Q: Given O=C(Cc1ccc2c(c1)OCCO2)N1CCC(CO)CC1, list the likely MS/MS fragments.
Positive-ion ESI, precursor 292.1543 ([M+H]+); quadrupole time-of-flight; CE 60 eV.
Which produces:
77.0394: 51 "C6H5+" | 79.0545: 6 "C6H7+" | 84.0796: 2 "C5H10N+" | 91.0544: 9 "C7H7+" | 92.0626: 3 "C7H8+" | 93.0707: 18 "C7H9+" | 98.0975: 3 "C6H12N+" | 103.0550: 6 "C8H7+" | 105.0342: 28 "C7H5O+" | 116.1087: 6 "C6H14NO+" | 121.0304: 2 "C7H5O2+" | 121.0657: 31 "C8H9O+" | 123.0445: 90 "C7H7O2+" | 131.0500: 12 "C9H7O+" | 131.0561: 2 | 149.0602: 100 "C9H9O2+"
Ion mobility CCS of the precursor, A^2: 170.3
